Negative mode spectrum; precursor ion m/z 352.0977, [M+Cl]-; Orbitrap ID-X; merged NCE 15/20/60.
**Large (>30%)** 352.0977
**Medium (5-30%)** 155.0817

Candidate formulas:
C12H20ClF4N3 (+0.3 ppm), C15H16FN5O2 (-1.6 ppm), C14H20FNO6 (+2.6 ppm), C11H25Cl2N3O3 (+3.2 ppm), C10H19F4N5S (-4.5 ppm); 23 CHNOPSFCl formulas within 5 ppm
Chemical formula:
C15H16FN5O2
Best-matching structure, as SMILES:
OC1(Cn2ccnn2)CCN(c2nc3c(F)cccc3o2)CC1
